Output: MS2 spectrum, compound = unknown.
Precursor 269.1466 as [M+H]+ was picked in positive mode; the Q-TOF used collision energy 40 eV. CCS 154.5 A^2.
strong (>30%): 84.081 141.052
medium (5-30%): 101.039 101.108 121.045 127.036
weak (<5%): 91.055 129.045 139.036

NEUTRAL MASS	268.1387
PRECURSOR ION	C14H19F2N2O+
FRAGMENTS	141.052 C8H7F2+, 127.036 C7H5F2+, 101.108 C5H13N2+, 101.039 C8H5+, 91.055 C7H7+, 84.081 C5H10N+
DIAGNOSTIC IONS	91.055 = benzyl/tropylium
FORMULA	C14H18F2N2O
RDBE	6
GROUPS	amide, primary amine, benzene ring, pyrrolidine, aryl fluoride
SMILES	NCC1CCN(C(=O)CCc2cccc(F)c2F)C1
